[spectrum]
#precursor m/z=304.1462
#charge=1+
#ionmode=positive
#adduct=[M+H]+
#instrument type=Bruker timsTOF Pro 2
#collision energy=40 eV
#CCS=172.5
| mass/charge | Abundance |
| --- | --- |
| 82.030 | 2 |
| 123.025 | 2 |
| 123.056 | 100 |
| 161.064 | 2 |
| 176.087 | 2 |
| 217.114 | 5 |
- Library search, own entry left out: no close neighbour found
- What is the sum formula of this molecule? C16H18FN3O2
- Groups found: amide, benzene ring, morpholine, pyrazole, aryl fluoride
- Structural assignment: Cc1c(C(=O)N2CCOC(c3ccc(F)cc3)C2)cnn1C
